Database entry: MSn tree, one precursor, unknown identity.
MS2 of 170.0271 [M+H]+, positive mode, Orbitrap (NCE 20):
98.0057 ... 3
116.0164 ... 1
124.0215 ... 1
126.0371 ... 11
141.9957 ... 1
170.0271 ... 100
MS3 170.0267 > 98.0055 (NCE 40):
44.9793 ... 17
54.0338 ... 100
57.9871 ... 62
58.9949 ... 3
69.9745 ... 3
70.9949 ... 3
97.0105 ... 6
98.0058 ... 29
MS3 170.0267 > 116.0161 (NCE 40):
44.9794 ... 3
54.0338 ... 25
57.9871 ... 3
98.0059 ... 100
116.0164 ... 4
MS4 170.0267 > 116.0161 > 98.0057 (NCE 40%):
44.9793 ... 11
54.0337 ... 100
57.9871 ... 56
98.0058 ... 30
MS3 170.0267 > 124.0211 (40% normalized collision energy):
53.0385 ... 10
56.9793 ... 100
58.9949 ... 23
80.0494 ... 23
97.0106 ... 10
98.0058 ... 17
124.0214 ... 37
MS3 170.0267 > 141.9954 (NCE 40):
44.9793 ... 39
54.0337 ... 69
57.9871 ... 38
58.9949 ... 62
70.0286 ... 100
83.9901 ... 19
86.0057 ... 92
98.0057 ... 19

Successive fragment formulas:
C7H8NO2S+ -(C3H4O2)-> C4H4NS+
C7H8NO2S+ -(C3H2O)-> C4H6NOS+ -(H2O)-> C4H4NS+
C7H8NO2S+ -(CH2O2)-> C6H6NS+
C7H8NO2S+ -(C2H4)-> C5H4NO2S+
Q: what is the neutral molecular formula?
C7H7NO2S
Give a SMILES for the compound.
O=C(O)c1cnc(C2CC2)s1
